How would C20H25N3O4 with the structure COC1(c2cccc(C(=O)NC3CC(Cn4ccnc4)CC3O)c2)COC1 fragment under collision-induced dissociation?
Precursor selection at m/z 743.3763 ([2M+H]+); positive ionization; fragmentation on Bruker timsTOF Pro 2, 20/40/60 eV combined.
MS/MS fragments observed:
add_peak(191.0713, 4) <C11H11O3+> | add_peak(340.1669, 2) <C19H22N3O3+> | add_peak(372.1929, 100) <C20H26N3O4+>
